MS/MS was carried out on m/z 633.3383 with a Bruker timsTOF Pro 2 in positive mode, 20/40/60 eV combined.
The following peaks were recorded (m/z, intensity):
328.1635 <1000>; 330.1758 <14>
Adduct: [2M+Na]+
Neutral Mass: 305.1739
Formula: C16H23N3O3
Fragments: 328.1635 C16H23N3NaO3+
